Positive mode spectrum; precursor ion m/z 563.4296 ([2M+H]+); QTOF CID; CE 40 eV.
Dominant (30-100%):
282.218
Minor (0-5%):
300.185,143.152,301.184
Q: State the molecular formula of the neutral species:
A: C15H27N3O2
Q: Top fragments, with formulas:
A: 282.218 C15H28N3O2+
Q: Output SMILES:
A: C1CN(CC(C)C)CCN1C(=O)C1CC(C)CC(=O)N1
Q: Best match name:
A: (4S,6S)-4-methyl-6-[4-(2-methylpropyl)piperazine-1-carbonyl]piperidin-2-one
